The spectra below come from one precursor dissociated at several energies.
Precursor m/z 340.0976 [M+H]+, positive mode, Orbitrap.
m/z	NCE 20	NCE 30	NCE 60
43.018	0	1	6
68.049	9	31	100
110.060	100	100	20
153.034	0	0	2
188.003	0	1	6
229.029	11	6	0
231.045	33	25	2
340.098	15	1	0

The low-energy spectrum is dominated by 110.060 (C6H8NO+), the high-energy spectrum by 68.049 (C4H6N+).
formula: C16H19Cl2N3O
smiles: Cc1noc(C)c1CN1CCN(c2cccc(Cl)c2Cl)CC1
